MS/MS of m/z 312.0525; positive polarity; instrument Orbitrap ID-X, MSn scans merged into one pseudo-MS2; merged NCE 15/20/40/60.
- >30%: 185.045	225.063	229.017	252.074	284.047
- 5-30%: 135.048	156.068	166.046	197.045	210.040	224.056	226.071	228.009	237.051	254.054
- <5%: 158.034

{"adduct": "[M+H]+", "candidate_formulas": "C12H8F3N5S (-0.1 ppm), C8H13F4NO5S (+0.5 ppm), C9H6F5N5O2 (+3.4 ppm), C8H12Cl2FN7O (-3.9 ppm); 36 CHNOPSFCl formulas within 5 ppm", "formula": "C12H8F3N5S", "smiles": "Cn1nnnc1Sc1ccnc2cc(C(F)(F)F)ccc12"}
